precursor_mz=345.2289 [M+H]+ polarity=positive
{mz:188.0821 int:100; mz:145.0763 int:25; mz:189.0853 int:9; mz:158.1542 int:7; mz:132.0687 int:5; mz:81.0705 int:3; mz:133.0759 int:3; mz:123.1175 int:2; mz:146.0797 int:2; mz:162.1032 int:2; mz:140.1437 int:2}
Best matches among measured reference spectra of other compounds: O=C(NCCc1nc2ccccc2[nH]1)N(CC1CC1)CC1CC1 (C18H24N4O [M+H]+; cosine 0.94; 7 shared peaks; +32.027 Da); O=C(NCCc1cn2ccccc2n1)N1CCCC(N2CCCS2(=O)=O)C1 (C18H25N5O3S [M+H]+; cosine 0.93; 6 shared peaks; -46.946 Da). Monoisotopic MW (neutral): 344.2212. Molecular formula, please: C19H28N4O2. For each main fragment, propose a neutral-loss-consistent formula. 188.0821 C10H10N3O+; 158.1542 C9H20NO+; 145.0763 C9H9N2+. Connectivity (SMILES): CC(C)CC1(CO)CCCN1C(=O)NCCc1cn2ccccc2n1. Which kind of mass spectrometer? Bruker timsTOF Pro 2. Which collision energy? 40 eV. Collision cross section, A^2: 185.3.
